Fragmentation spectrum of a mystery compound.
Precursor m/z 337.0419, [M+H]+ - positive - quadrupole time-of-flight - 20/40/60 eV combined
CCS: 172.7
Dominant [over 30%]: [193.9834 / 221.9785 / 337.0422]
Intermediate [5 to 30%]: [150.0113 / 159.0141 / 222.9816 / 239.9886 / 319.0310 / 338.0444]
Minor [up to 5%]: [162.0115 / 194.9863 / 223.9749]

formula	C15H13ClN2O3S
smiles	O=C(O)C1CCN(C(=O)c2csc(-c3ccccc3Cl)n2)C1
